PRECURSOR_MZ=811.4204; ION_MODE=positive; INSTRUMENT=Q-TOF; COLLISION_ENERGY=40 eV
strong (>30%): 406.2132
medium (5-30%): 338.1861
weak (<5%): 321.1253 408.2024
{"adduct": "[2M+H]+", "neutral_mass": "405.2052", "formula": "C24H27N3O3", "fragments": "406.2132 C24H28N3O3+; 338.1861 C20H24N3O2+", "smiles": "c1ccc(NC(=O)C2CC2)cc1C(=O)NCc1cccc(C(=O)N2CCCCC2)c1", "name": "3-cyclopropaneamido-N-{[3-(piperidine-1-carbonyl)phenyl]methyl}benzamide"}
